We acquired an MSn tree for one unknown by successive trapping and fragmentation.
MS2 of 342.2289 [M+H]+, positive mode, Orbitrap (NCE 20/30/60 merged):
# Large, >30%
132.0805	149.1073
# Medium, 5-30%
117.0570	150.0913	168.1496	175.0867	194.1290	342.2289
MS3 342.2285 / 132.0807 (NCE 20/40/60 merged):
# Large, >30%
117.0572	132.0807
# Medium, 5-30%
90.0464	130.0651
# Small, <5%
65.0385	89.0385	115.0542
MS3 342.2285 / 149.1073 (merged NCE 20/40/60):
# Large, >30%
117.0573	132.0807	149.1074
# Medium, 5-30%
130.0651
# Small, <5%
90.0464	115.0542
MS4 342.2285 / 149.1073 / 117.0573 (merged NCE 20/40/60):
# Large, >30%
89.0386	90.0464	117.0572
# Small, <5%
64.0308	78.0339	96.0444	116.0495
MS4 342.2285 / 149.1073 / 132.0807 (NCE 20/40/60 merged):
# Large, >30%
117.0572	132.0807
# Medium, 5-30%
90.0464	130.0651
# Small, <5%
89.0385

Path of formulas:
C19H28N5O+, minus C10H18N4O gives C9H10N+
C19H28N5O+, minus C10H15N3O gives C9H13N2+, minus CH6N gives C8H7N+
C19H28N5O+, minus C10H15N3O gives C9H13N2+, minus H3N gives C9H10N+
What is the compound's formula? C19H27N5O
Give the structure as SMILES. CCc1c(NC(=O)NC2CCCc3cccnc32)cnn1CC(C)C
